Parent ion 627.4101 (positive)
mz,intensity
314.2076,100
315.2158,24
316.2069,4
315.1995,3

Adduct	[2M+H]+
Neutral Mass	313.2015
Formula	C16H23N7
Precursor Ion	C32H47N14+
Fragments	314.2076 C16H24N7+
Instrument	Bruker timsTOF Pro 2
Collision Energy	20 eV
